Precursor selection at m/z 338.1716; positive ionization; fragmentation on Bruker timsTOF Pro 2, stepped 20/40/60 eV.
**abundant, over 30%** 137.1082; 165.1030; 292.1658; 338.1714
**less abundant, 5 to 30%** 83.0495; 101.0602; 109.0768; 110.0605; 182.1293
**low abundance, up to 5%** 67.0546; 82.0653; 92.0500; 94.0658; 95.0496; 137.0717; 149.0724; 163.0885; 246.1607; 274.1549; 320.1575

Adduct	[M+H]+
Formula	C16H23N3O5
Smiles	CCc1n[nH]c(=O)c(CNC(=O)C2CC(C)C(C(=O)O)O2)c1CC
